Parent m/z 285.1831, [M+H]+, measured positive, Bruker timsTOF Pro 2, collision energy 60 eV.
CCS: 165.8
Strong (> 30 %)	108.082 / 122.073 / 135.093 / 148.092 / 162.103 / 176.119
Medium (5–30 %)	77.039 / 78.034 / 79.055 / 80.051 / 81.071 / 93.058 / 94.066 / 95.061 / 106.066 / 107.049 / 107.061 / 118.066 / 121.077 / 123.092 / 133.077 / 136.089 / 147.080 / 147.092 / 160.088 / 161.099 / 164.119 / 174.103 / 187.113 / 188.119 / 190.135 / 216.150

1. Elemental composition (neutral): C15H20N6
2. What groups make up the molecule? aniline nitrogen; pyrrolidine; pyrimidine
3. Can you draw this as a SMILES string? C1CCC(c2ncn[nH]2)N1c1nc(C)nc2c1CCCC2
